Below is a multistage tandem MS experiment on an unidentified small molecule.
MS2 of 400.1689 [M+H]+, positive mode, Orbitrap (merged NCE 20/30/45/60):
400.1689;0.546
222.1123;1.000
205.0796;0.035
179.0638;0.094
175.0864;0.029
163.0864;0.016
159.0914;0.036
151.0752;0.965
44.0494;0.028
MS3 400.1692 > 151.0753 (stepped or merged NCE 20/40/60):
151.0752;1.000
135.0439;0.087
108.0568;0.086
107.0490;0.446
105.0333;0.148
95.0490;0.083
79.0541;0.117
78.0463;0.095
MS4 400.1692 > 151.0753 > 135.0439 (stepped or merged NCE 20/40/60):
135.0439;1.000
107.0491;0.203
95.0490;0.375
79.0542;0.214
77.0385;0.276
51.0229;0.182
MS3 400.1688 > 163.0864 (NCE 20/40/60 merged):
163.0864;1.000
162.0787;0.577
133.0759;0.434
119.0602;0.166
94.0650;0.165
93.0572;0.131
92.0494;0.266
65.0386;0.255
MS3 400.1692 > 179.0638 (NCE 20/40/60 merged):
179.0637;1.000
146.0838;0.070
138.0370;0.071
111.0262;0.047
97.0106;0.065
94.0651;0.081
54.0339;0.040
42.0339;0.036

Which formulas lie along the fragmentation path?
C21H26N3O3S+ -(C12H15N3OS)-> C9H11O2+ -(CH4)-> C8H7O2+
C21H26N3O3S+ -(C12H15NO2S)-> C9H11N2O+
C21H26N3O3S+ -(C12H15NO3)-> C9H11N2S+
Deduce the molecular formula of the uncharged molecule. C21H25N3O3S. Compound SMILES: COc1ccc(CC(=O)NCCn2nc(C)c(-c3ccsc3)c2C)cc1OC.
